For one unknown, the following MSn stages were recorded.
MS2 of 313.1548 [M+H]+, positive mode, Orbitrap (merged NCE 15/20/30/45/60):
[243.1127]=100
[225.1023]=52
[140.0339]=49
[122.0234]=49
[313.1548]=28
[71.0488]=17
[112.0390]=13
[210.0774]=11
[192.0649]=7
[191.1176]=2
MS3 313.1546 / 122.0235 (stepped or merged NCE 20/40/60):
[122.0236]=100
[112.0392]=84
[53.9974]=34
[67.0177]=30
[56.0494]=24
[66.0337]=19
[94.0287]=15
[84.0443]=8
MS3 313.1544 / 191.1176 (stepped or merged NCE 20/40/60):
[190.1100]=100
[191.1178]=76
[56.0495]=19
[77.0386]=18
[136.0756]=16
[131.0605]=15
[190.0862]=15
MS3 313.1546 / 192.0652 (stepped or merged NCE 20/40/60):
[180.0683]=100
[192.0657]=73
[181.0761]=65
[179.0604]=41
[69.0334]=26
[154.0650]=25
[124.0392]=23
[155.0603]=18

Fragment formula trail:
C18H21N2O3+, minus C12H17NO gives C6H4NO2+
C18H21N2O3+, minus C8H11N gives C10H10NO3+
What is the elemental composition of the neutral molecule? C18H20N2O3. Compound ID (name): N-(3,4-dimethylphenyl)-2-(oxolan-3-yloxy)pyridine-3-carboxamide. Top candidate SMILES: Cc1ccc(NC(=O)c2cccnc2OC2CCOC2)cc1C.
